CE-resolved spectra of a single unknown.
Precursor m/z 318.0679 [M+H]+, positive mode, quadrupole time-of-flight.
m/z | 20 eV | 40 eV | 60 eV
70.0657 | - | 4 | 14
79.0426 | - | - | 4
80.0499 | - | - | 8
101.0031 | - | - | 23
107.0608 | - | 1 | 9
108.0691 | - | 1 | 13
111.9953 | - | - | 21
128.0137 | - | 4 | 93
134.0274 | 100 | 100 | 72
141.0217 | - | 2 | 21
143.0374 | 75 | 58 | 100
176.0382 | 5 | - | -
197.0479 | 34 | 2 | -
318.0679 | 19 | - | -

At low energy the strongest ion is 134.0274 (C4H8NO2S+), but at high energy 143.0374 (C6H8ClN2+) outgrows it.
1. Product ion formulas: 197.0479 C9H10ClN2O+, 143.0374 C6H8ClN2+, 141.0217 C6H6ClN2+, 134.0274 C4H8NO2S+, 128.0137 C8H2NO+, 111.9953 C5H3ClN+, 108.0691 C6H8N2+, 70.0657 C4H8N+
2. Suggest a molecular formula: C12H16ClN3O3S
3. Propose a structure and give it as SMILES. CN(C(=O)CCN1CCCS1(=O)=O)c1ccc(Cl)cn1
